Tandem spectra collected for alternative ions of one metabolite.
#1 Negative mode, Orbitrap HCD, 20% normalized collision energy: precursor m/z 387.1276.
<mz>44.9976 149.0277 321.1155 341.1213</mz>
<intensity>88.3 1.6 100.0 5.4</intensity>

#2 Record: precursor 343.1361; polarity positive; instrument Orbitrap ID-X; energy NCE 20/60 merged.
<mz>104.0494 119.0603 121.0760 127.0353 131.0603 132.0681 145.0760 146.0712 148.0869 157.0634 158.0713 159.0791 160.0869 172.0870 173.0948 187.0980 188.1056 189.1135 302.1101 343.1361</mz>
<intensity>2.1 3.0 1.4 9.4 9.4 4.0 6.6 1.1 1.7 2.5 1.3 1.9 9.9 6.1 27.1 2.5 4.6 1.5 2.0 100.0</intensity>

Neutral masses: 342.1294 from 387.1276 as [M+HCOO]-, 342.1288 from 343.1361 as [M+H]+.
FORMULA: C18H16F2N4O
FRAGMENTS: from the [M+H]+ precursor, 173.0948 C10H11N3+; 172.0870 C10H10N3+; 160.0869 C9H10N3+; 131.0603 C8H7N2+; 127.0353 C7H5F2+
SMILES: Cn1cc(-c2cc(CNC(=O)Cc3ccc(F)cc3F)ccn2)cn1
